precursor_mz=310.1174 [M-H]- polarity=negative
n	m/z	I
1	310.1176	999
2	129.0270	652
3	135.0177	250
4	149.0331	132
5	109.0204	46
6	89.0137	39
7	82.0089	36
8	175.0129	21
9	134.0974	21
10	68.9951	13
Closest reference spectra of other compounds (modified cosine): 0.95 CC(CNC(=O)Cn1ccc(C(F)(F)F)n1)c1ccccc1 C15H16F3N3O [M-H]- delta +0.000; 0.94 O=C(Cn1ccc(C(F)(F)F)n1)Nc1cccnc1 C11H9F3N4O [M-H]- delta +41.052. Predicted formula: C15H16F3N3O. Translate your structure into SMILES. CC(C)c1cccc(NC(=O)Cn2ccc(C(F)(F)F)n2)c1. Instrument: Bruker timsTOF Pro 2. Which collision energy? 20/40/60 eV combined. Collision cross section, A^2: 195.9.
